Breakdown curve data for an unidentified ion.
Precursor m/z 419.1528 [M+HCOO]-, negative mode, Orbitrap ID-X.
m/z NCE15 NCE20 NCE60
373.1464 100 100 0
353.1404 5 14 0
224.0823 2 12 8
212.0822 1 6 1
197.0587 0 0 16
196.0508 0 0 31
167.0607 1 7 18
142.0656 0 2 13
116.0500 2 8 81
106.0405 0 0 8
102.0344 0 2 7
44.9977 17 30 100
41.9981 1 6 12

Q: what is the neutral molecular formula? C22H19FN4O. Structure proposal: Cn1ccnc1C(NC(=O)C1CC1c1ccc(C#N)cc1)c1ccccc1F.
